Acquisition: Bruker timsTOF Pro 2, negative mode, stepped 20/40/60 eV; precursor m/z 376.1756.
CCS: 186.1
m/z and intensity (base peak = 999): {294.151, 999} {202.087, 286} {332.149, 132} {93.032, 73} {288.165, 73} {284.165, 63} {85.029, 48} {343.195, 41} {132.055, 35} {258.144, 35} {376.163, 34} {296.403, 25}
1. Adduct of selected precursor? [M+HCOO]-
2. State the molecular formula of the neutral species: C19H25NO4
3. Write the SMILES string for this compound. O=C(C1=CC(O)C(O)C(O)C1)N1CCCCC1Cc1ccccc1
